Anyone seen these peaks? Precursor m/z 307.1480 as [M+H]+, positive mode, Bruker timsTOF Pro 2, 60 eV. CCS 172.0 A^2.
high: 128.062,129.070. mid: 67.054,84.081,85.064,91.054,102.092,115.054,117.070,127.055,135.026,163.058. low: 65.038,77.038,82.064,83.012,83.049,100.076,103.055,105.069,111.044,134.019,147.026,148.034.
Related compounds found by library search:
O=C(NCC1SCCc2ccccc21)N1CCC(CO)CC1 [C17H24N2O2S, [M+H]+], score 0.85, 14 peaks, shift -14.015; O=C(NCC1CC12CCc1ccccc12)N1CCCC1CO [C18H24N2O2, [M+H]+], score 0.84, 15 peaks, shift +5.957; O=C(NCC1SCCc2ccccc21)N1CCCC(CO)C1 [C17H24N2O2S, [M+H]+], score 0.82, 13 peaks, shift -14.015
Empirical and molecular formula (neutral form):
C16H22N2O2S
The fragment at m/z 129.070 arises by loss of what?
C6H14N2O2S
2D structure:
O=C(NCC1SCCc2ccccc21)N1CCCC1CO
